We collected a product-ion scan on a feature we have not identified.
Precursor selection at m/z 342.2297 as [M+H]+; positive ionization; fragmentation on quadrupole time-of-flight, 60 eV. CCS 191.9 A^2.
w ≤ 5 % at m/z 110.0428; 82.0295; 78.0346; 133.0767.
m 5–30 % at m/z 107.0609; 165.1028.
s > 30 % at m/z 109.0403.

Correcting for [M+H]+, the parent compound comes out at 342.2297 - 1.0073 = 341.2224 Da.
Formula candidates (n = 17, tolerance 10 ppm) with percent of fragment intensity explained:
C16H28FN5O2 -0.8 ppm, 97%
C17H32N3O2P -2.3 ppm, 97%
C19H27N5O +2.5 ppm, 97%
C16H31N5OS -7.4 ppm, 97%
Equal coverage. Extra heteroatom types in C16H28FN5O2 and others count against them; C19H27N5O stands (+2.5 ppm, RDBE 9).
Peak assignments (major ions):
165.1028 C9H13N2O+, loss of C10H15N3
109.0403 C5H5N2O+, loss of C14H23N3
107.0609 C6H7N2+, loss of C13H21N3O
82.0295 C4H4NO+, loss of C15H24N4
78.0346 C5H4N+, loss of C14H24N4O
What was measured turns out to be CCCCn1cc(C(=O)NC2CCN(c3ccccn3)CC2)c(C)n1, i.e. C19H27N5O.
